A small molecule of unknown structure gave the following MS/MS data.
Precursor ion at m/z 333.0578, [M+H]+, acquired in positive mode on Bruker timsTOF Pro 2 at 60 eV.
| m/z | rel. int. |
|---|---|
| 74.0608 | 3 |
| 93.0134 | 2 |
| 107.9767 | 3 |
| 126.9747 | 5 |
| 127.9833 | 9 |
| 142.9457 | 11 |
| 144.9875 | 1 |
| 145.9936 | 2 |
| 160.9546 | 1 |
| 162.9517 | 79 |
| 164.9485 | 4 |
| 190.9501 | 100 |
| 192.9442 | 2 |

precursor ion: C14H16Cl2FN2O2+
formula: C14H15Cl2FN2O2
groups: amide, secondary amine, benzene ring, morpholine, pyrrolidine, aryl fluoride, aryl chloride
name: 2-(2,4-dichloro-5-fluorobenzoyl)-6-oxa-2,9-diazaspiro[4.5]decane
smiles: O=C(c1cc(F)c(Cl)cc1Cl)N1CCC2(CNCCO2)C1
